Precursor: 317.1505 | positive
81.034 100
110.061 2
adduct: [M+H]+
neutral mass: 316.1423
candidate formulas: C17H20N2O4 (+2.9 ppm), C17H20F4O (-5.7 ppm), C12H18F2N6O2 (-8.6 ppm); 46 CHNOPSFCl formulas within 10 ppm
formula: C17H20N2O4
smiles: O=C(NC1CC2CCC1O2)N(Cc1ccco1)Cc1ccco1
instrument: Bruker timsTOF Pro 2
collision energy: 40 eV
ccs: 170.6
